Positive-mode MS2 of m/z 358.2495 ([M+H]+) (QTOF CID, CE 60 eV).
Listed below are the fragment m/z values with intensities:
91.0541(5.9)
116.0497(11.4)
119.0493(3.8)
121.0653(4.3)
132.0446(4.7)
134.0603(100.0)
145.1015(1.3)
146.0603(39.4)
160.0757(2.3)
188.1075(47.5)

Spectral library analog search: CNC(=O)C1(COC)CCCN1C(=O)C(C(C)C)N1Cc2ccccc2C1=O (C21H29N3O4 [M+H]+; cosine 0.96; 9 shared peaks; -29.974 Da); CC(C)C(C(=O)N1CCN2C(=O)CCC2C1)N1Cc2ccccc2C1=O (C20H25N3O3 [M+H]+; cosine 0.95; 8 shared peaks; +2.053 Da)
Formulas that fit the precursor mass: C21H31N3O2 (+1.7 ppm), C16H29F2N7 (-8.5 ppm), C18H32F5N (-9.1 ppm); 23 CHNOPSFCl formulas within 10 ppm
Formula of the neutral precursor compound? C21H31N3O2
Identify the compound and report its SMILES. CCN(CC)C1CCN(C(=O)C(C(C)C)N2Cc3ccccc3C2=O)C1
